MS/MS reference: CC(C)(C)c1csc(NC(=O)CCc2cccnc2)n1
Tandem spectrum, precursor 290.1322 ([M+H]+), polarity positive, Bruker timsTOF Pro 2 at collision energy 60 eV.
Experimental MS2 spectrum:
Ion m/z = 78.0342,106.0659,127.0335,134.0608,141.0490,142.0567,143.0531,157.0804
Height = 0.181,0.528,0.182,0.239,1.000,0.914,0.139,0.398
label = C5H4N+,C7H8N+,C5H7N2S+,C8H8NO+,C6H9N2S+,C6H10N2S+,-,C7H13N2S+
CCS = 170.8
